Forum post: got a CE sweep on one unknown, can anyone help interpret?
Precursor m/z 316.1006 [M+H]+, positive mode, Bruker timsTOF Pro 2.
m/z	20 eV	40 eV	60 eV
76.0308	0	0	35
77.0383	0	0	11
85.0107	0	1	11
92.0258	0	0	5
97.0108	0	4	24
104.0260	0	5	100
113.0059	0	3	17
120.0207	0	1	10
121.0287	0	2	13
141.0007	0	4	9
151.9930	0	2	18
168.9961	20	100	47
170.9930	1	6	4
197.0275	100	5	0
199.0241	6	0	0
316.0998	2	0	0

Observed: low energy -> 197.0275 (C9H9O3S+) base peak; high energy -> 104.0260 (C7H4O+) base peak.
Top-ranked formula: C17H17NO3S. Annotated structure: O=S(=O)(CC)c1ccccc1C(=O)N1CCc2ccccc21. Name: 1-[2-(ethanesulfonyl)benzoyl]-2,3-dihydro-1H-indole.
